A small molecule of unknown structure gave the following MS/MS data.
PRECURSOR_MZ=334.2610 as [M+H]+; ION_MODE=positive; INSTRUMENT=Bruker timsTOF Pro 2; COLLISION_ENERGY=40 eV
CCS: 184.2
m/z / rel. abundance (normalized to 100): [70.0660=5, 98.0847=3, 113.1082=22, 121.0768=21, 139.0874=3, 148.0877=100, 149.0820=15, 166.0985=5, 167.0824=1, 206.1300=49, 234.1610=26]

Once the [M+H]+ adduct is accounted for, M = 334.2610 - 1.0073 = 333.2537 Da.
Within 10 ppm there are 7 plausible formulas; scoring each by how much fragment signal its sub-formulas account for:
C15H32FN5O2 -0.8 ppm, 10%
C16H36N3O2P -2.4 ppm, 10%
C18H31N5O +2.6 ppm, 92%
Most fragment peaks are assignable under C18H31N5O, so it is kept (+2.6 ppm, RDBE 6).
Going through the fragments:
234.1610 C13H20N3O+, loss of C5H12N2
206.1300 C11H16N3O+, loss of C7H16N2
166.0985 C8H12N3O+, loss of C10H20N2
148.0877 C8H10N3+, loss of C10H22N2O
121.0768 C7H9N2+, loss of C11H23N3O
113.1082 C6H13N2+, loss of C12H19N3O
70.0660 C4H8N+, loss of C14H24N4O
Formula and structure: C18H31N5O; CN1CCN(CCC(C)(C)NC(=O)c2cc(N(C)C)ccn2)CC1
